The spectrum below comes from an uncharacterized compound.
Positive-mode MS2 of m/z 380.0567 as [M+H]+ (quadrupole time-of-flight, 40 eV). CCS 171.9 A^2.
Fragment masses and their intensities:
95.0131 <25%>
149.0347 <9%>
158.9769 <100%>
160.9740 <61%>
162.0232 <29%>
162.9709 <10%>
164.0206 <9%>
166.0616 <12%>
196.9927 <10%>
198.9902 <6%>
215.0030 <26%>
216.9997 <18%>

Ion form [M+H]+; neutral M computed as 380.0567 - 1.0073 = 379.0494.
My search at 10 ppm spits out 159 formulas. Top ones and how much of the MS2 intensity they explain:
C17H15Cl2N3O3 +1.0 ppm, 100%
C16H15ClN3O4P +1.5 ppm, 100%
C14H16Cl2FN3O4 -2.0 ppm, 100%
C12H14FN3O8S +2.3 ppm, 100%
Parsimony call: C17H15Cl2N3O3 (+1.0 ppm, RDBE 11) beats C16H15ClN3O4P, which covers the fragments equally but needs more heteroatom kinds.
Sub-formulas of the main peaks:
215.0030 C10H9Cl2O+, loss of C7H7N3O2
196.9927 C10H7Cl2+, loss of C7H9N3O3
166.0616 C7H8N3O2+, loss of C10H8Cl2O
162.0232 C10H7Cl+, loss of C7H9ClN3O3
158.9769 C7H5Cl2+, loss of C10H11N3O3
149.0347 C7H5N2O2+, loss of C10H11Cl2NO
Substructures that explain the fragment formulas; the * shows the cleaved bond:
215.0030 *C(=O)CCCc1ccc(Cl)c(Cl)c1
166.0616 *NCc1noc(-c2ccco2)n1
158.9769 *Cc1ccc(Cl)c(Cl)c1
149.0347 *Cc1noc(-c2ccco2)n1
These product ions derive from O=C(CCCc1ccc(Cl)c(Cl)c1)NCc1noc(-c2ccco2)n1, molecular formula C17H15Cl2N3O3.
